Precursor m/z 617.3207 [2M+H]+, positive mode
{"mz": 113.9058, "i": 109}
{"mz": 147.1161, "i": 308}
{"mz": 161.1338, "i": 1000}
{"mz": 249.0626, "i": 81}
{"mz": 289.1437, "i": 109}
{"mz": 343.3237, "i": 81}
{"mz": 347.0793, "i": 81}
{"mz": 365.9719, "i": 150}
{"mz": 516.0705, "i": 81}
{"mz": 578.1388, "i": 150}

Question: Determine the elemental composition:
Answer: C16H24N2O2S
Question: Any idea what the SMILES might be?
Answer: Cc1cc(C(C)(C)C)cc(C)c1S(=O)(=O)NC(C)CC#N
Question: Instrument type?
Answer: Bruker timsTOF Pro 2
Question: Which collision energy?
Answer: 60 eV
Question: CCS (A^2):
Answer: 234.9
